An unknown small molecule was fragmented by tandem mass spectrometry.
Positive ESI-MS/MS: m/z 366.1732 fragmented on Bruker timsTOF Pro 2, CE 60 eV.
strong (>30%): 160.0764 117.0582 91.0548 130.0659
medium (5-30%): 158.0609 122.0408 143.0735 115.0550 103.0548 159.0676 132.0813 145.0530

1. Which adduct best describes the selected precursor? [M+H]+
2. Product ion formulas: 122.0408 C7H5FN+; 103.0548 C8H7+
3. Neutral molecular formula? C20H20FN5O
4. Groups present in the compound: amide; aniline nitrogen; benzene ring; piperazine; aryl fluoride
5. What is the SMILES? Cc1ccc(-n2cc(C(=O)N3CCN(c4ccccc4F)CC3)nn2)cc1
